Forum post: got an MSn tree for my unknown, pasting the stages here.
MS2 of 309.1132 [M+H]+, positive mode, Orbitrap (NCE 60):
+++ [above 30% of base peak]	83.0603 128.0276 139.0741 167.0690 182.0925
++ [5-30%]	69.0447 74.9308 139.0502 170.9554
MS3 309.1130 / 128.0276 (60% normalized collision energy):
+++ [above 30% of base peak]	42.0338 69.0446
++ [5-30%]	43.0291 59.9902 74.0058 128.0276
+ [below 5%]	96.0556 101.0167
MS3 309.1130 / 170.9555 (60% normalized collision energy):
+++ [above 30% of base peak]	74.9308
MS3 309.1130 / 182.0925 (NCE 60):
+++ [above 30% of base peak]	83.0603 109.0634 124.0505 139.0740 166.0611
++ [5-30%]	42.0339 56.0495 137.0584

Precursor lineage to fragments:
C12H17N6O2S+, minus C8H11N3O2 gives C4H6N3S+
C12H17N6O2S+, minus C4H5N3S gives C8H12N3O2+
Deduce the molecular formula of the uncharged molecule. C12H16N6O2S. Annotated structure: COc1cc(OC)nc(N2CCN(c3cnsn3)CC2)n1.
